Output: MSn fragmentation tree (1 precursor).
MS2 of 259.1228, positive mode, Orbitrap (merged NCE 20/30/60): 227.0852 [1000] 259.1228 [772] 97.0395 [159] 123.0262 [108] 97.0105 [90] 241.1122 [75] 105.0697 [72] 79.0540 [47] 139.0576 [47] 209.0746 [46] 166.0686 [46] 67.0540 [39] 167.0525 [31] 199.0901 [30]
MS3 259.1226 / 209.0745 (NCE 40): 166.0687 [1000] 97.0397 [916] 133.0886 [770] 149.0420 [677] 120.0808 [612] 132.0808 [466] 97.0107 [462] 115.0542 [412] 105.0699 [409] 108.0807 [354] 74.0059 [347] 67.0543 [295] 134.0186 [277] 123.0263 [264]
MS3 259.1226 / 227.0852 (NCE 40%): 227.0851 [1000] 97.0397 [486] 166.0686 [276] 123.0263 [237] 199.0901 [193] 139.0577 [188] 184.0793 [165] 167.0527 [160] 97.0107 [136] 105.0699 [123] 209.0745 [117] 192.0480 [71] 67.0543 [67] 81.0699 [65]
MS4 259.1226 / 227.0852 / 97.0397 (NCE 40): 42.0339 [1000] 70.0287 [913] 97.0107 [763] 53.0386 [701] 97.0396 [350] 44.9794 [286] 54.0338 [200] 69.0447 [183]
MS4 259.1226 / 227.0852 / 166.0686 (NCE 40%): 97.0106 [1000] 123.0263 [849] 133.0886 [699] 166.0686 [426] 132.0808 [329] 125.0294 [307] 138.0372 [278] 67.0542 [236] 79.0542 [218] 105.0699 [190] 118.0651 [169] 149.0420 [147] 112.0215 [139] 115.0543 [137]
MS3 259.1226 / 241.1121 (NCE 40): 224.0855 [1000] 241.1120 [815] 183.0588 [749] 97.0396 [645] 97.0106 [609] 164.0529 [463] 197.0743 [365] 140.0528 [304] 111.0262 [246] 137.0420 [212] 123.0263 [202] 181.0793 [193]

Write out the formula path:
C10H19N4O2S+, minus H6N2O gives C10H13N2OS+
C10H19N4O2S+, minus H4N2 gives C10H15N2O2S+, minus C6H10OS gives C4H5N2O+
C10H19N4O2S+, minus H4N2 gives C10H15N2O2S+, minus CH3NO2 gives C9H12NS+
C10H19N4O2S+, minus H2O gives C10H17N4OS+
1. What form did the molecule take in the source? [M+H]+
2. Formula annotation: C10H18N4O2S
3. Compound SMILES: C1(CCCCC(=O)NN)SCC2NC(=O)NC21
4. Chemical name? Biotin hydrazide
